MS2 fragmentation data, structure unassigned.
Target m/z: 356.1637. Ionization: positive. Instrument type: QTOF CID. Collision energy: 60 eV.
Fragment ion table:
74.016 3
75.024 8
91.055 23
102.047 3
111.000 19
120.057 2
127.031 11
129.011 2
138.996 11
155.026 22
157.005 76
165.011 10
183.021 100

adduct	[M+H]+
neutral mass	355.1550
precursor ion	C18H27ClNO4+
fragments	183.021 C9H8ClO2+, 157.005 C7H6ClO2+, 91.055 C7H7+
diagnostic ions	91.055 = benzyl/tropylium
formula	C18H26ClNO4
groups	alcohol; tertiary amine; benzene ring; piperidine; aryl chloride
smiles	OCCC1(CCO)CCN(Cc2cc3c(cc2Cl)OCCO3)CC1
